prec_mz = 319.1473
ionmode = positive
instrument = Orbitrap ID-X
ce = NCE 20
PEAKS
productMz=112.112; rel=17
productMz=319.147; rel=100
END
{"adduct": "[M+H]+", "formula": "C17H22N2O2S", "groups": "tertiary amine; sulfonamide; benzene ring; piperidine", "smiles": "c1ccc2c(S(=O)(=O)NCC3CCN(C)CC3)cccc2c1"}
